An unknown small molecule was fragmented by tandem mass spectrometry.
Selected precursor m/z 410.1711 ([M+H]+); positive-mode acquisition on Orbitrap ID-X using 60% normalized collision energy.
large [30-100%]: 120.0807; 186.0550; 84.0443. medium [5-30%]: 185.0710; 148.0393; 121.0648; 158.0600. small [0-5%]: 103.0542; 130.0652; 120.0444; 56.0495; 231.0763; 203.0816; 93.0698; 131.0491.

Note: [M+H]+ assumed; M = 410.1711 - 1.0073 = 409.1638 Da.
5 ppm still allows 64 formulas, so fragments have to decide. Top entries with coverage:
C22H23N3O5 +0.1 ppm, 100%
C15H23N9O3S -1.5 ppm, 100%
C17H24ClN7O3 +2.2 ppm, 100%
Tied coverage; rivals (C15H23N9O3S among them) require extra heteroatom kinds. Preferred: C22H23N3O5, +0.1 ppm, RDBE 13.
What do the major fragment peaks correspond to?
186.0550 C11H8NO2+, loss of C11H16N2O3
185.0710 C11H9N2O+, loss of C11H15NO4
158.0600 C10H8NO+, loss of C12H16N2O4
148.0393 C8H6NO2+, loss of C14H18N2O3
130.0652 C9H8N+, loss of C13H16N2O5
121.0648 C8H9O+, loss of C14H15N3O4
120.0807 C8H10N+, loss of C14H14N2O5; phenylalanine immonium
103.0542 C8H7+, loss of C14H17N3O5
84.0443 C4H6NO+, loss of C18H18N2O4
For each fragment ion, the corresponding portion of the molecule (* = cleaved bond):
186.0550 *CC(=O)NC(Cc1ccccc1)C(*)=O
158.0600 *CC(=O)NC(*)Cc1ccccc1
148.0393 *C(=O)Nc1ccccc1C(*)=O
120.0807 *NC(*)Cc1ccccc1
Class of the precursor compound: Organic acids and derivatives > Carboxylic acids and derivatives > Amino acids, peptides, and analogues
Final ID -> COC(=O)C(Cc1ccccc1)NC(=O)CCC1NC(=O)c2ccccc2NC1=O | C22H23N3O5
